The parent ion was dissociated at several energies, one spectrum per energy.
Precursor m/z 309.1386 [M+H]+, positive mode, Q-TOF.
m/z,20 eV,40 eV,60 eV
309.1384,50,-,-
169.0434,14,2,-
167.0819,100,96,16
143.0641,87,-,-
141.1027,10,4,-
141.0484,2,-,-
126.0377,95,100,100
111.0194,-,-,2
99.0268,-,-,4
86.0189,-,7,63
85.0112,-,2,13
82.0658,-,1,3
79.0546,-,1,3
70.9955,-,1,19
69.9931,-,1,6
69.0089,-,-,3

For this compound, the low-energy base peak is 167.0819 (C8H11N2O2+) and the high-energy base peak is 126.0377 (C6H8NS+).
Formula	C14H20N4O2S
Smiles	CC(C)(C)c1cc(NC(=O)NCc2nc(C)c(C)s2)no1
